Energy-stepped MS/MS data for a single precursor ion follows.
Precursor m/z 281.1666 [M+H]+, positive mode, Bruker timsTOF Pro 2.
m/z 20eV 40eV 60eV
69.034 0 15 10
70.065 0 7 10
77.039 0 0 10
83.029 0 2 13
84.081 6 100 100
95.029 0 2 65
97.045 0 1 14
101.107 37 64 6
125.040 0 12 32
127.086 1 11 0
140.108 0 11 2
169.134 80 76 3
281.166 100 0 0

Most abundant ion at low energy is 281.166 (C15H22FN2O2+); at high energy it is 84.081 (C5H10N+).
- Can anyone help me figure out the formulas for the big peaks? 169.134 C9H17N2O+, 140.108 C8H14NO+, 127.086 C6H11N2O+, 125.040 C7H6FO+, 101.107 C5H13N2+, 97.045 C6H6F+, 95.029 C6H4F+, 84.081 C5H10N+
- Which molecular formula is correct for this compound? C15H21FN2O2
- Library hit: 1-[3-(aminomethyl)pyrrolidin-1-yl]-4-(2-fluorophenoxy)butan-1-one
- Propose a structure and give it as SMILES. NCC1CCN(C(=O)CCCOc2ccccc2F)C1
